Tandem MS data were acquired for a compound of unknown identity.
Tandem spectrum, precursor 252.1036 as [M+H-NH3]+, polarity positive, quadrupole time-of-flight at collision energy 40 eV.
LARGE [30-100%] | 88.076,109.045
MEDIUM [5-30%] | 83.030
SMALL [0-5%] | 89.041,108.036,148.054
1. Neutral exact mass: 268.1223
2. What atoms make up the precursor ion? C13H15FNO3+
3. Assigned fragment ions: 109.045 C7H6F+, 88.076 C4H10NO+
4. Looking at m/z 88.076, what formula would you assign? C4H10NO+
5. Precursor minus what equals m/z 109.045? C6H9NO3
6. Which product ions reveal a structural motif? 109.045 = fluorobenzyl
7. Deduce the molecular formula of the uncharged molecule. C13H17FN2O3
8. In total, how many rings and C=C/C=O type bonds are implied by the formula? 6
9. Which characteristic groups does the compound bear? amide; methoxy; benzene ring; aryl fluoride
10. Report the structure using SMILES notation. COCCN(CC(N)=O)C(=O)Cc1ccc(F)cc1
